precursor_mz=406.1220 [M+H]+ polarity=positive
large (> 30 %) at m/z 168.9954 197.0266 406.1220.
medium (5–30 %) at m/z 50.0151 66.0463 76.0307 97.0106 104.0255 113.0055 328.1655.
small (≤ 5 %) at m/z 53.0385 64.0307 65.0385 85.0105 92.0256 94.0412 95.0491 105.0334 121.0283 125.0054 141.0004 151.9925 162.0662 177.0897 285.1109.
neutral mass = 405.1147
formula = C22H19N3O3S
smiles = CCS(=O)(=O)c1ccccc1C(=O)Nc1ccccc1-c1nc2ccccc2[nH]1
instrument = Orbitrap ID-X, MSn scans merged into one pseudo-MS2
collision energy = stepped or merged NCE 20/30/40/60
